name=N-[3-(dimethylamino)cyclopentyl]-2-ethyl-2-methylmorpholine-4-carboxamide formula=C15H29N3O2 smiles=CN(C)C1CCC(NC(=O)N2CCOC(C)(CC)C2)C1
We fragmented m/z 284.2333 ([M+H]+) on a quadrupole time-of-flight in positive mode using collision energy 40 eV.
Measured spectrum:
high [>30%]:
130.124 [C7H16NO+] / 155.119 [C8H15N2O+]
mid [5-30%]:
112.113 [C7H14N+]
low [<5%]:
70.029 [C3H4NO+] / 87.081 [C5H11O+] / 156.103 [C8H14NO2+] / 173.129 [C8H17N2O2+]
